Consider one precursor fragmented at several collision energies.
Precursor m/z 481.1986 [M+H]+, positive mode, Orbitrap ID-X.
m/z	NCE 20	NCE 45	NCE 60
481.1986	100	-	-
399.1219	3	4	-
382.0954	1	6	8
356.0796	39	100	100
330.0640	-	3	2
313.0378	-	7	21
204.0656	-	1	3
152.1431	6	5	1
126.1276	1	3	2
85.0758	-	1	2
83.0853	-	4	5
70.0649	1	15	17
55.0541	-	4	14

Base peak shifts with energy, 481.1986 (C26H30ClN4O3+) first, then 356.0796 (C18H15ClN3O3+) at the top of the ramp.
formula: C26H29ClN4O3
name: methyl 3-(4-chlorophenyl)-2-(4-cyclohexylpiperazin-1-yl)-4-oxo-3,4-dihydroquinazoline-7-carboxylate
smiles: C1CCCCC1N1CCN(c2nc3cc(C(=O)OC)ccc3c(=O)n2-c2ccc(Cl)cc2)CC1
